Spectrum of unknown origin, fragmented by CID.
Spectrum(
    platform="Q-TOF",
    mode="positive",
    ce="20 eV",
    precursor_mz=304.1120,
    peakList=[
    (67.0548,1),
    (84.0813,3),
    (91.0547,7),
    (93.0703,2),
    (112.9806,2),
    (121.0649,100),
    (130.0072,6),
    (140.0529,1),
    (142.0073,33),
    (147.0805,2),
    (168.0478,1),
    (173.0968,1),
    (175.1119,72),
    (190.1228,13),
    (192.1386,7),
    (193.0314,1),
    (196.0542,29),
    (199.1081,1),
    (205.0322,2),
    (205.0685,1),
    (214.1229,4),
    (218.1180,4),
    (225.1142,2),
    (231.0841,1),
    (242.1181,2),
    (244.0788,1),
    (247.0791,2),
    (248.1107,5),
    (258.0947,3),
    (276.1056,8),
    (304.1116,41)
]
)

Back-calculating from [M+H]+, 304.1120 - 1.0073 yields a neutral mass of 303.1047 Da.
Within 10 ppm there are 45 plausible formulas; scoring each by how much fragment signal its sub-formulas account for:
C12H18FN3O3S -1.9 ppm, 90%
C15H17N3O2S +1.9 ppm, 97%
C8H14FN9OS +7.0 ppm, 86%
Most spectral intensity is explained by C15H17N3O2S; it sits at +1.9 ppm with RDBE 9.
Product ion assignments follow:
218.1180 C13H16NO2+, loss of C2H2N2S
196.0542 C8H10N3OS+, loss of C7H8O
192.1386 C12H18NO+, loss of C3N2OS
190.1228 C12H16NO+, loss of C3H2N2OS
175.1119 C12H15O+, loss of C3H3N3OS
142.0073 C4H4N3OS+, loss of C11H14O
130.0072 C3H4N3OS+, loss of C12H14O
121.0649 C8H9O+, loss of C7H9N3OS
91.0547 C7H7+, loss of C8H11N3O2S; benzyl/tropylium
Q: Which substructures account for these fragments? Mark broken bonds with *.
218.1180 *C(=O)N1CCCC1Cc1ccccc1OC
196.0542 *CC1CCCN1C(=O)c1csnn1
192.1386 *N1CCCC1Cc1ccccc1OC
190.1228 *N1CCCC1Cc1ccccc1OC
Matched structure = 4-{2-[(2-methoxyphenyl)methyl]pyrrolidine-1-carbonyl}-1,2,3-thiadiazole, C15H17N3O2S, COc1ccccc1CC1CCCN1C(=O)c1csnn1
